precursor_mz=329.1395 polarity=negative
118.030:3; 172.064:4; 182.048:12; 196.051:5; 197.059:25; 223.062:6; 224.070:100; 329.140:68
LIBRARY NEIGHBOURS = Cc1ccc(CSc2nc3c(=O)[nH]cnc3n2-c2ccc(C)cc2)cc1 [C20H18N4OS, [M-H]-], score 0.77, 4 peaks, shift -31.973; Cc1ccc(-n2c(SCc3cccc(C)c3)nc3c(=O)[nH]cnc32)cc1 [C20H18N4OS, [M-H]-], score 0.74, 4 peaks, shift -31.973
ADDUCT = [M-H]-
FORMULA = C20H18N4O
CLASS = Organoheterocyclic compounds > Pyrroles > Substituted pyrroles
SMILES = c12cc(-c3ccc(O)cc3)[nH]c1ncnc2NC(C)c1ccccc1
INSTRUMENT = Orbitrap ID-X
COLLISION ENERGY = NCE 20/30/60 merged
